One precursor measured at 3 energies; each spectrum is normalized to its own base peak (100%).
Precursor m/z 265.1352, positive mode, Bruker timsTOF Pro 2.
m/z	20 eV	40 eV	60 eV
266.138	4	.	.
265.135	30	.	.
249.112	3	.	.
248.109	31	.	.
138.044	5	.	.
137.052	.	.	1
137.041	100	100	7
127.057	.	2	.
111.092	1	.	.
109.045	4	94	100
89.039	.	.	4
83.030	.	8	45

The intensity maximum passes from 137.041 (C8H6FO+) at low energy to 109.045 (C7H6F+) at high energy.
{"adduct": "[M+H]+", "fragments": "248.109 C14H15FNO2+; 137.041 C8H6FO+; 109.045 C7H6F+", "formula": "C14H17FN2O2", "smiles": "Cc1cc(F)cc(C(=O)N2CC(C)C(C(N)=O)C2)c1"}
